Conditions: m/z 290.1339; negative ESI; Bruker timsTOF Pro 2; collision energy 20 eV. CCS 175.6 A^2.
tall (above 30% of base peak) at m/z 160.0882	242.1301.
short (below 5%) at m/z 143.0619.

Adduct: [M-H]-
Neutral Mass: 291.1405
Candidate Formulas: C12H22FN3O2S (-1.7 ppm), C15H21N3OS (+2.2 ppm), C12H19F6N (-3.4 ppm); 22 CHNOPSFCl formulas within 10 ppm
Formula: C15H21N3OS
Fragments: 242.1301 C14H16N3O-; 160.0882 C9H10N3-; 143.0619 C9H7N2-
Groups: amide, thioether, benzene ring, imidazole
Smiles: CCC(CC(=O)NC(C)c1nc2ccccc2[nH]1)SC
